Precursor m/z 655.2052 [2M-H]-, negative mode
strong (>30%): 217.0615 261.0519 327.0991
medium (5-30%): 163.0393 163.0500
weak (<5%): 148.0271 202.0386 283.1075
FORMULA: C17H16N2O5
FRAGMENTS: 327.0991 C17H15N2O5-; 261.0519 C12H9N2O5-; 217.0615 C11H9N2O3-; 163.0500 C8H7N2O2-; 163.0393 C9H7O3-
RDBE: 11
SMILES: Cn1c(=O)oc2cc(NC(=O)C3C4C=CC(C4)C3C(=O)O)ccc21
NAME: 3-[(3-methyl-2-oxo-2,3-dihydro-1,3-benzoxazol-6-yl)carbamoyl]bicyclo[2.2.1]hept-5-ene-2-carboxylic acid
INSTRUMENT: Bruker timsTOF Pro 2
COLLISION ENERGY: 20/40/60 eV combined
CCS: 239.6
